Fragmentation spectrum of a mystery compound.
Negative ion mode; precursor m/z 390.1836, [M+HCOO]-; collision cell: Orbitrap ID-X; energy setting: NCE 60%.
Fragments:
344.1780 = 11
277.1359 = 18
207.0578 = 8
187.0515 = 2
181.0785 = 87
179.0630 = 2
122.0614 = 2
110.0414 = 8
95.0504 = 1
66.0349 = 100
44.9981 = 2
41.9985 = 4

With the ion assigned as [M+HCOO]-, the free molecule has mass 390.1836 - 44.9982 = 345.1854.
Elemental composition C19H24FN3O2 (+0.4 ppm, RDBE 9), picked from 20 formulas within 5 ppm.
Here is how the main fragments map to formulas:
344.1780 C19H23FN3O2-, loss of formic acid from the adduct (CH2O2)
277.1359 C15H18FN2O2-, loss of C5H7NO2
207.0578 C10H8FN2O2-, loss of C10H17NO2
181.0785 C9H10FN2O-, loss of C11H15NO3
110.0414 C6H5FN-, loss of C14H20N2O4
66.0349 C4H4N-, loss of C16H21FN2O4
41.9985 CNO-, loss of C19H25FN2O3; cyanate
The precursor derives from 2-fluoro-N,N-dimethyl-5-{[4-methyl-2-(1H-pyrrol-1-yl)pentanoyl]amino}benzamide (C19H24FN3O2), SMILES CC(C)CC(C(=O)Nc1ccc(F)c(C(=O)N(C)C)c1)n1cccc1.
